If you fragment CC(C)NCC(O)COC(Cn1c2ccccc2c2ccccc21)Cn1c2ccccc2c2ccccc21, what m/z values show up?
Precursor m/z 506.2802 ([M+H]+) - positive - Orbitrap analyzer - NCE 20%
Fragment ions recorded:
72.0804   17 [C4H10N+]
98.0961   17 [C6H12N+]
116.1065   13 [C6H14NO+]
180.0808   13 [C13H10N+]
206.0962   17 [C15H12N+]
506.2806   100 [C33H36N3O2+]
